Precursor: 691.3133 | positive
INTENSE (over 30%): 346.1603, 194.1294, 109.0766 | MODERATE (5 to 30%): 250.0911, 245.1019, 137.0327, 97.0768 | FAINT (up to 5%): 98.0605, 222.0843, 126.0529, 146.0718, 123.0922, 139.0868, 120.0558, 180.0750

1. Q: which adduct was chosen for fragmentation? [2M+H]+
2. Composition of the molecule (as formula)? C13H18F3N7O
3. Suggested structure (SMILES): Cc1n[nH]c(C)c1C1COCCN1Cc1nnnn1CC(F)(F)F
4. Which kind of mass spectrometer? Bruker timsTOF Pro 2
5. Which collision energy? stepped 20/40/60 eV
6. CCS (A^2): 243.1
